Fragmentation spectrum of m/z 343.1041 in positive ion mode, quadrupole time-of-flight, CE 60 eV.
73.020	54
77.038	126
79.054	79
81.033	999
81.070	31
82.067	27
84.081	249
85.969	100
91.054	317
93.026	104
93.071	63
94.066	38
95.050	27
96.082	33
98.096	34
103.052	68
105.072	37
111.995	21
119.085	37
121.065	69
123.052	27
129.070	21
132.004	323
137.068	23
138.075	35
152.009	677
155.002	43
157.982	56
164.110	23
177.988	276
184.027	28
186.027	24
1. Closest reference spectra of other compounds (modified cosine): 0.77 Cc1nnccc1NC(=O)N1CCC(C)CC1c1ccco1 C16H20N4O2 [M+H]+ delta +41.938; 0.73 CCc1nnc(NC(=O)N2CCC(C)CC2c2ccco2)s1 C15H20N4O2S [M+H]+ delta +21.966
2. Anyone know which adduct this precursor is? [M+H]+
3. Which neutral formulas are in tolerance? C14H16F2N4O2S (+1.8 ppm), C19H19ClN2S (+3.1 ppm), C8H18F4N4O4S (-4.9 ppm), C19H16ClFN2O (+9.7 ppm); 91 CHNOPSFCl formulas within 10 ppm
4. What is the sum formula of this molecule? C14H16F2N4O2S
5. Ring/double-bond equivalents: 8
6. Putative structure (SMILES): CC1CCN(C(=O)Nc2nnc(C(F)F)s2)C(c2ccco2)C1
